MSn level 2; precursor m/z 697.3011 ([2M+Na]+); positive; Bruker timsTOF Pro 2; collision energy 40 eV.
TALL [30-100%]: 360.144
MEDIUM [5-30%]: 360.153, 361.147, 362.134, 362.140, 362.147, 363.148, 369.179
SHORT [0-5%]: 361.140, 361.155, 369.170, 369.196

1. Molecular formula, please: C17H24ClN3O2
